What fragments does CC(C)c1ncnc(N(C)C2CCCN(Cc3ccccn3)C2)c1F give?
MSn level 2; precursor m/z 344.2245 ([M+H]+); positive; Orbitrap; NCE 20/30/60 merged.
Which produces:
# above 30% of base peak
106.0647 [C7H8N+], 175.1229 [C11H15N2+], 344.2244 [C19H27FN5+]
# 5-30%
82.0647 [C5H8N+], 83.0725 [C5H9N+], 110.0596, 121.0756 [C7H9N2+]
# below 5%
93.0569
